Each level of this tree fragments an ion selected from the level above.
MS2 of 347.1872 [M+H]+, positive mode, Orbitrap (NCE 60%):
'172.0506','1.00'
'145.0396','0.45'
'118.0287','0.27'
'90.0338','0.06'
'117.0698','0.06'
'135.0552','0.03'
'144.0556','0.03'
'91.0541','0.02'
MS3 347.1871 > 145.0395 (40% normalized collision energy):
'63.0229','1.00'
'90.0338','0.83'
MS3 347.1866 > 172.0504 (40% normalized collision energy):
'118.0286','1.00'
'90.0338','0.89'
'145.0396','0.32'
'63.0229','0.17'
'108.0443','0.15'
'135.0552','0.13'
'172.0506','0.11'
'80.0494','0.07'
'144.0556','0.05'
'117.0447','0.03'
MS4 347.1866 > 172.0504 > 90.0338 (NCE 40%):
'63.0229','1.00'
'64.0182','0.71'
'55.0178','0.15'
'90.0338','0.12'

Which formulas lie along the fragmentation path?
C21H23N4O+ -(C12H17N)-> C9H6N3O+ -(C3H2N2O)-> C6H4N+
Formula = C21H22N4O
Smiles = CC1(c2ccccc2)CCN(C(=O)c2ccc(-n3cncn3)cc2)CC1
